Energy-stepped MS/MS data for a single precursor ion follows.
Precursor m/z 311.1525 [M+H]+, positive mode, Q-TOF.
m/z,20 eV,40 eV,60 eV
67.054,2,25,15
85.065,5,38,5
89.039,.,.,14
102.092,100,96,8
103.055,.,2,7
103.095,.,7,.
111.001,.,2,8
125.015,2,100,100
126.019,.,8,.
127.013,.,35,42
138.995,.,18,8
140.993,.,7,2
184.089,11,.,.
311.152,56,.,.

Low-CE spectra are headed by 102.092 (C5H12NO+); high-CE spectra are headed by 125.015 (C7H6Cl+).
Neutral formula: C16H23ClN2O2
Enter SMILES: CC(C)(CNC(=O)NCC1CCOC1)c1ccccc1Cl
